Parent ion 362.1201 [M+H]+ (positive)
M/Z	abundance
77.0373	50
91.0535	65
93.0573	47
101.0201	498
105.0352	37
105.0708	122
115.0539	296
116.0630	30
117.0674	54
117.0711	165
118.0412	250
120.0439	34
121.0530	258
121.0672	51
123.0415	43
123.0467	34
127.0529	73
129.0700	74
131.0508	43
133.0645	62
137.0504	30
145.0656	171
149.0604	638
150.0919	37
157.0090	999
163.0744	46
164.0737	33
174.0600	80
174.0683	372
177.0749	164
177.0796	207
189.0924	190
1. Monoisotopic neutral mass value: 361.1126
2. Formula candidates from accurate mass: C19H17F2NO4 (+0.7 ppm), C13H21FN5O2PS (-2.6 ppm), C14H21ClFN5OS (-3.1 ppm), C12H20N5O6P (-6.4 ppm), C10H23N3O9S (-7.4 ppm); 89 CHNOPSFCl formulas within 10 ppm
3. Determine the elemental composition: C19H17F2NO4
4. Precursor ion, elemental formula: C19H18F2NO4+
5. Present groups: amide; phenol; benzene ring; aryl fluoride
6. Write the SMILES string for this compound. O=C(NC(c1ccc2c(c1)OCCO2)C1CC1)c1c(O)cc(F)cc1F
7. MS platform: Bruker timsTOF Pro 2
8. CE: 60 eV
9. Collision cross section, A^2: 183.4
